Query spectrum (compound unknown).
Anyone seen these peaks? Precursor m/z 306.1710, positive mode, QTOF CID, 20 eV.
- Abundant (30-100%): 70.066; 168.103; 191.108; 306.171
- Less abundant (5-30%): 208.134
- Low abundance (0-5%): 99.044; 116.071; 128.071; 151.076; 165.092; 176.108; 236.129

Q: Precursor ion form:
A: [M+H]+
Q: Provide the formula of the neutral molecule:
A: C17H23NO4
Q: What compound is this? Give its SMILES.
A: COc1ccc(C2CCCN2C(=O)C2CCOC2)c(OC)c1
